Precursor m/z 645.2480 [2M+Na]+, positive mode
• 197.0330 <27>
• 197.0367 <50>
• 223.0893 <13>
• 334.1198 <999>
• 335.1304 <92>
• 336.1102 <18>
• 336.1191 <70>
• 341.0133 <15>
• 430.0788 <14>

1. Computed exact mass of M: 311.1304
2. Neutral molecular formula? C14H21N3O3S
3. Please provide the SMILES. CC(=O)N1CSCC1C(=O)NC(C)(C)c1c(C)noc1C
4. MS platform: Bruker timsTOF Pro 2
5. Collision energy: 40 eV
6. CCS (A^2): 234.4
